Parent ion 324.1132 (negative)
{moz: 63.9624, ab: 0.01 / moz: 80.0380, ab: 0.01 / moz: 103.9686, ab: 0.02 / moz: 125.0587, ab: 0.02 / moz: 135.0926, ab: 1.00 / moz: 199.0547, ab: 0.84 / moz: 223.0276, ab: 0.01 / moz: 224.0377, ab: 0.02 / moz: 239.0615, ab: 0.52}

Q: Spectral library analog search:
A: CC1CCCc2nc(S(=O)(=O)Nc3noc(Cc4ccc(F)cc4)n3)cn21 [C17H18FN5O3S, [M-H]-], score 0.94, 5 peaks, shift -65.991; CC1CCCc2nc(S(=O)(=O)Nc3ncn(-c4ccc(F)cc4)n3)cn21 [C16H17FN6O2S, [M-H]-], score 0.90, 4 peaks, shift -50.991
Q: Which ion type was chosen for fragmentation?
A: [M-H]-
Q: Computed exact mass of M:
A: 325.1209
Q: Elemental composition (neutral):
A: C13H19N5O3S
Q: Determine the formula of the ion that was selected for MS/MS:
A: C13H18N5O3S-
Q: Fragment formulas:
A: 199.0547 C8H11N2O2S-, 135.0926 C8H11N2-
Q: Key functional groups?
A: sulfonamide; imidazole
Q: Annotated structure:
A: CC(C)c1nc(NS(=O)(=O)c2cn3c(n2)CCCC3C)no1
Q: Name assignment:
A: 5-methyl-N-[5-(propan-2-yl)-1,2,4-oxadiazol-3-yl]-5H,6H,7H,8H-imidazo[1,2-a]pyridine-2-sulfonamide
Q: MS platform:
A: Bruker timsTOF Pro 2
Q: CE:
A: 40 eV
Q: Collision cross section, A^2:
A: 245.0
